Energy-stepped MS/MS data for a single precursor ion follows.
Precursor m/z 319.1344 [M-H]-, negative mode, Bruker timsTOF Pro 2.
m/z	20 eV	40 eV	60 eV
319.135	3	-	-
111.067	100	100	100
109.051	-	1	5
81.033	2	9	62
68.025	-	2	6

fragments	111.067 C4H7N4-
formula	C14H20N6OS
smiles	CN(Cc1nnc[nH]1)C(=O)Nc1ncc(C2CCCCC2)s1
name	1-(5-cyclohexyl-1,3-thiazol-2-yl)-3-methyl-3-[(4H-1,2,4-triazol-3-yl)methyl]urea
